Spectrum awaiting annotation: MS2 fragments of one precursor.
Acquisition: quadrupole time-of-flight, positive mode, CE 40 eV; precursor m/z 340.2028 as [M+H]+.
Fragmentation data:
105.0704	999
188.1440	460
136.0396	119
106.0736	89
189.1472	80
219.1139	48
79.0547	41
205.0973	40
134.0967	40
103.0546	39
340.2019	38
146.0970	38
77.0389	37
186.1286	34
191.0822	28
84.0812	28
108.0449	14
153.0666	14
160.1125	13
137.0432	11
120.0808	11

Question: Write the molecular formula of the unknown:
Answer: C20H25N3O2
Question: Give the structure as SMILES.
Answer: Cn1ccc(C(=O)NC2CCN(CCc3ccccc3)CC2)cc1=O
